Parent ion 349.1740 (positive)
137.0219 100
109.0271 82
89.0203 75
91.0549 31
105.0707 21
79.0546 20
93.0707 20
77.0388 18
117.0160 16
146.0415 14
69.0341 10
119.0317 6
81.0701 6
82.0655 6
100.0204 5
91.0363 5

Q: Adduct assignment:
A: [M+H]+
Q: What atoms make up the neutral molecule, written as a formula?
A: C16H23F3N2O3
Q: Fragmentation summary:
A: 137.0219 C5H4F3O+; 109.0271 C4H4F3+; 89.0203 C4H3F2+
Q: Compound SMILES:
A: NC(=O)C1CCOC1CC1CCN(C(=O)C2(C(F)(F)F)CC2)CC1
Q: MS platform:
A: Bruker timsTOF Pro 2
Q: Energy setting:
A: 60 eV
Q: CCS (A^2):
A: 168.7
